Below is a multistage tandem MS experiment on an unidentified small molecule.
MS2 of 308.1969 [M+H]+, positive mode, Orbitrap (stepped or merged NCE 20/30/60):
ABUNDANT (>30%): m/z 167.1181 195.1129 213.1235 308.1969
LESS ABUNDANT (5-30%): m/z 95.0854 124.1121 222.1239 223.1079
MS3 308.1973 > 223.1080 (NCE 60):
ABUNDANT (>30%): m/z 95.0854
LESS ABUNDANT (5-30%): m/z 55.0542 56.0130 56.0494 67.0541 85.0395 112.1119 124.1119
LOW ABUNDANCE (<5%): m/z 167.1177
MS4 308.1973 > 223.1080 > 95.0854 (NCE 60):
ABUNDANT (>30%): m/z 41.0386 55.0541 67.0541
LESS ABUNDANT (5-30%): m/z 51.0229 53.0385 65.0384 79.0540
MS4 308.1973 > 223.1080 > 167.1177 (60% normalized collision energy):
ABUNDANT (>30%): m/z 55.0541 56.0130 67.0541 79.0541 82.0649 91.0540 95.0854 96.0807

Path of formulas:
C16H26N3O3+ -(C5H11N)-> C11H15N2O3+ -(C4H4N2O3)-> C7H11+
C16H26N3O3+ -(C5H11N)-> C11H15N2O3+ -(C2O2)-> C9H15N2O+
1. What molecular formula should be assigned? C16H25N3O3
2. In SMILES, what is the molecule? C1CCC2(NC(=O)N(CC(=O)NC3CCCC3)C2=O)C(C)C1
